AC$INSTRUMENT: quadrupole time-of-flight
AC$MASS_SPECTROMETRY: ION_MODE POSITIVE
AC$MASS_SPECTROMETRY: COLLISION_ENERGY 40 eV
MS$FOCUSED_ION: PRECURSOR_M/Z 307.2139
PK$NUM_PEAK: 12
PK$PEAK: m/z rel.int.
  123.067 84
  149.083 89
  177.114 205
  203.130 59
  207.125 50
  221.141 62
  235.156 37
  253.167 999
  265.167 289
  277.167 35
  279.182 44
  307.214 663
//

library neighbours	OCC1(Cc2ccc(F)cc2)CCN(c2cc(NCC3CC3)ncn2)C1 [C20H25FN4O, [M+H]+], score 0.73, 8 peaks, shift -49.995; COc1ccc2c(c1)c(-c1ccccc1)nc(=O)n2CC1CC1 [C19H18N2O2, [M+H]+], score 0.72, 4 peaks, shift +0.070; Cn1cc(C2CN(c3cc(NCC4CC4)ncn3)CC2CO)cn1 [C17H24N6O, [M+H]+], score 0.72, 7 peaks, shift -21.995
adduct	[M+H]+
neutral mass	306.2056
formula	C16H26N4O2
smiles	n1cnc(NCC2CC2)cc1N1CC(COC)OC(C)(C)C1
